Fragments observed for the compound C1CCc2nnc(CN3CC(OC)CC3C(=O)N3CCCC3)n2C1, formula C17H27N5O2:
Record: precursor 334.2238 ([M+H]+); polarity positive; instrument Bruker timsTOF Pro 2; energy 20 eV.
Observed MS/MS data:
m/z (Th);rel_int;assignment
84.081;4;C5H10N+
203.130;19;C11H15N4+
211.145;10;C11H19N2O2+
235.156;100;C12H19N4O+
263.151;20;C13H19N4O2+
334.224;20;C17H28N5O2+
